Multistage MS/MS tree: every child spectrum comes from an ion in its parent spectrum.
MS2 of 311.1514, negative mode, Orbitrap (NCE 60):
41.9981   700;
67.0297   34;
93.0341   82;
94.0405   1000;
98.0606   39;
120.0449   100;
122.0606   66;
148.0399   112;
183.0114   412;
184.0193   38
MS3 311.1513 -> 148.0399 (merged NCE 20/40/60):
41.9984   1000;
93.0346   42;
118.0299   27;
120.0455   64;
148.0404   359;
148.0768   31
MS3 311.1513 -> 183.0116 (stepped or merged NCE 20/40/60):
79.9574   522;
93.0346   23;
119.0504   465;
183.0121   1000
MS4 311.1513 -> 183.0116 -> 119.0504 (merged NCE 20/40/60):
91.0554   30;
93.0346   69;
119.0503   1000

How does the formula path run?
C17H19N4O2- -(C9H13N3)-> C8H6NO2-
1. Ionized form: [M-H]-
2. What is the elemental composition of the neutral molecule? C17H20N4O2
3. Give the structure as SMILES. O=C(NCc1cccc(O)c1)C1CCN(c2cnccn2)CC1
